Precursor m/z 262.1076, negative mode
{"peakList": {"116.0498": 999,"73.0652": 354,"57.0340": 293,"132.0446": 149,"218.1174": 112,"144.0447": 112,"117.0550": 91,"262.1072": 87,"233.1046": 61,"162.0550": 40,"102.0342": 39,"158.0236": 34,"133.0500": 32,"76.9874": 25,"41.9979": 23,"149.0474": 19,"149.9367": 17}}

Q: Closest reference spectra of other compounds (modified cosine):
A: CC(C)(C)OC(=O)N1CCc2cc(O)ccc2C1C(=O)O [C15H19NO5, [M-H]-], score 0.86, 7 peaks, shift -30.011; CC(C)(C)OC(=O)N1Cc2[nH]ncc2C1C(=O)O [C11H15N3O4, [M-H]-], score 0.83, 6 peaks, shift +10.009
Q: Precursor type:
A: [M-H]-
Q: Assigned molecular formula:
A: C14H17NO4
Q: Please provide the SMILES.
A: CC(C)(C)OC(=O)N1Cc2ccccc2C1C(=O)O
Q: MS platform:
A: Orbitrap ID-X
Q: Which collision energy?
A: merged NCE 15/20/60
